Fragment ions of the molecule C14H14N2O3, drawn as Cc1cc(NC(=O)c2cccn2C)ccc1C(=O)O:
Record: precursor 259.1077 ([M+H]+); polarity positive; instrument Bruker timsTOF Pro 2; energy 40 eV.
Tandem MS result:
ProductMz      norm. int. [%]
=============================
108.045        100
82.066         17
80.051         15
67.043         3
79.055         3
77.040         2
